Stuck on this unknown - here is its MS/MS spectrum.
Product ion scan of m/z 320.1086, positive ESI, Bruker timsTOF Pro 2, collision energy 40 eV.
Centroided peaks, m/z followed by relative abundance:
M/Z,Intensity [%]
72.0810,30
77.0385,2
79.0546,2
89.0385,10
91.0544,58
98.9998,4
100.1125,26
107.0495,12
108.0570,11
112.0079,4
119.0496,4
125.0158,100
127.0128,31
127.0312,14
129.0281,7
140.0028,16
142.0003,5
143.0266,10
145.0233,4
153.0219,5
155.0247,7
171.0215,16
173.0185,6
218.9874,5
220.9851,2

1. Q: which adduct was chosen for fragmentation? [M+H]+
2. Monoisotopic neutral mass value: 319.1009
3. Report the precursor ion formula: C14H23ClNO3S+
4. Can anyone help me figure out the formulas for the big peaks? 125.0158 C7H6Cl+; 91.0544 C7H7+; 72.0810 C4H10N+
5. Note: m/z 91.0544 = C7H7+
6. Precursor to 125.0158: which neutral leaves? C7H17NO3S
7. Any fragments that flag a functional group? 125.0158 = chlorobenzyl
8. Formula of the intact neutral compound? C14H22ClNO3S
9. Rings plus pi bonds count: 4
10. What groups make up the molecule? methoxy; sulfonamide; benzene ring; aryl chloride
11. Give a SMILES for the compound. CCCN(CCC)S(=O)(=O)c1cc(Cl)c(C)cc1OC
